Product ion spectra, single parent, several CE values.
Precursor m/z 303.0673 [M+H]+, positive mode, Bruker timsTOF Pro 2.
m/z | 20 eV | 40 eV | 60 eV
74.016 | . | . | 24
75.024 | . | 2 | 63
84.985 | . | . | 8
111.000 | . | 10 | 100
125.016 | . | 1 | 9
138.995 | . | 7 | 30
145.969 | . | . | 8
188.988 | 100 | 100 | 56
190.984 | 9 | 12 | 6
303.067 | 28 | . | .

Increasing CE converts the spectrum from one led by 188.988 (C8H7Cl2O+) to one led by 111.000 (C6H4Cl+).
Question: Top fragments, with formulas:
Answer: 188.988 C8H7Cl2O+, 138.995 C7H4ClO+, 111.000 C6H4Cl+
Question: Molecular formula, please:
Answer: C13H16Cl2N2O2
Question: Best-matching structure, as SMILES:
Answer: COc1cc(Cl)c(CN2CCC(C(N)=O)C2)cc1Cl
Question: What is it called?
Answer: 1-[(2,5-dichloro-4-methoxyphenyl)methyl]pyrrolidine-3-carboxamide
